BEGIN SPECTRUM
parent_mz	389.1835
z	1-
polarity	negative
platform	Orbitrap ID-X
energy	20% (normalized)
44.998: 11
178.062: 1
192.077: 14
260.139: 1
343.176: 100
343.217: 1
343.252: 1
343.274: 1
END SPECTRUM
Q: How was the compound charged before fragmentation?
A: [M+HCOO]-
Q: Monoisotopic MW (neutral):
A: 344.1848
Q: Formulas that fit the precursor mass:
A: C18H24N4O3 (+1.3 ppm), C12H30Cl2N6O (-1.5 ppm), C14H29FO8 (+1.9 ppm), C17H29ClN2O3 (-4.0 ppm); 20 CHNOPSFCl formulas within 5 ppm
Q: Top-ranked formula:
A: C18H24N4O3
Q: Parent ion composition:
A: C19H25N4O5-
Q: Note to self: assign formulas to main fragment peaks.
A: 343.176 C18H23N4O3-
Q: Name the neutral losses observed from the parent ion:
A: CH2O2 (formic acid from the adduct) to 343.176
Q: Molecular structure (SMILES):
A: CCc1noc2nc(C)n(CC(=O)NCCC3=CCCCC3)c(=O)c12
